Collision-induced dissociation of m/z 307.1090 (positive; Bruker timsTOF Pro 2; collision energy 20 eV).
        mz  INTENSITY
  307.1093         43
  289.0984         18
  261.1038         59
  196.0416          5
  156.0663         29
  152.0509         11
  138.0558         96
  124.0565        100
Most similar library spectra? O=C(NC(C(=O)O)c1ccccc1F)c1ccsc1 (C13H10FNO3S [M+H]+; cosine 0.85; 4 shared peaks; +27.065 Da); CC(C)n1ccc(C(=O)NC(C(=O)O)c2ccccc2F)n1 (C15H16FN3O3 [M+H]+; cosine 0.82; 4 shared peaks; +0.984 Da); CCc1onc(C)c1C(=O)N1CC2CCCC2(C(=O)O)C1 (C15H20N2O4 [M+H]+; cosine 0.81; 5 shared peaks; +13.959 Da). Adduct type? [M+H]+. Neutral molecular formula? C15H15FN2O4. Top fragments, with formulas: 289.0984 C15H14FN2O3+, 261.1038 C14H14FN2O2+, 196.0416 C9H7FNO3+, 152.0509 C8H7FNO+, 124.0565 C7H7FN+. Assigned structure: c1(NC(=O)c2cc(C(C)C)on2)ccc(CC(=O)O)c(F)c1.
